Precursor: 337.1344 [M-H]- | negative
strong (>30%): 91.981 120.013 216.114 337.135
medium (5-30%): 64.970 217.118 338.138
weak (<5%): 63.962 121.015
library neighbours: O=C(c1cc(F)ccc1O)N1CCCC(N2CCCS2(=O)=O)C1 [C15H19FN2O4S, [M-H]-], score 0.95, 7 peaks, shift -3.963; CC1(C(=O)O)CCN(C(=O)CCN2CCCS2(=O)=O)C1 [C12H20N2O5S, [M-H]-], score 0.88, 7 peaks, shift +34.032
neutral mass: 338.1413
formula: C15H22N4O3S
fragments: 216.114 C12H14N3O-; 120.013 C3H6NO2S-; 91.981 CH2NO2S-; 64.970 HO2S-; 63.962 O2S-
groups: amide, sulfonamide, piperidine, pyrazole
smiles: O=C(c1n[nH]c2c1CCC2)N1CCCC(N2CCCS2(=O)=O)C1
instrument: Bruker timsTOF Pro 2
collision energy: stepped 20/40/60 eV
ccs: 178.5
